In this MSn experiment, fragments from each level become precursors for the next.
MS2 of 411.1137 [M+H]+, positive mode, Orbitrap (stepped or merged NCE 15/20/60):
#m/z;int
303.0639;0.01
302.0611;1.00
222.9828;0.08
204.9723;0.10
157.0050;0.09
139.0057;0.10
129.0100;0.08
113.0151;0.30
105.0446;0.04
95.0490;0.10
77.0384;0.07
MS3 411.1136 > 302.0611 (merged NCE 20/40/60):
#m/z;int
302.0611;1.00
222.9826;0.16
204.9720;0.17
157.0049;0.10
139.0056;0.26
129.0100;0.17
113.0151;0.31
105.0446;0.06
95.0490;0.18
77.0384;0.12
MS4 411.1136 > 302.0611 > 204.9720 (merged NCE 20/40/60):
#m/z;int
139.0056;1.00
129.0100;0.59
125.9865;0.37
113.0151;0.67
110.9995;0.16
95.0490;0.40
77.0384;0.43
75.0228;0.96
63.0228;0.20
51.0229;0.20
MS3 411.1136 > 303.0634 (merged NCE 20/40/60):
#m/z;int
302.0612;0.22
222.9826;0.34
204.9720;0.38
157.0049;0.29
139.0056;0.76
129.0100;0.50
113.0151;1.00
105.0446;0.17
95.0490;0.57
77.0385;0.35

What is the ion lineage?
C19H24ClN2O4S+ -(C6H7NO)-> C13H17ClNO3S+ -(C6H11N)-> C7H6ClO3S+
Composition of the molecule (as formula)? C19H23ClN2O4S. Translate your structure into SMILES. COc1ccc(Cl)cc1S(=O)(=O)N1CCC(COc2ccncc2C)CC1. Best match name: 4-{[1-(5-chloro-2-methoxybenzenesulfonyl)piperidin-4-yl]methoxy}-3-methylpyridine.
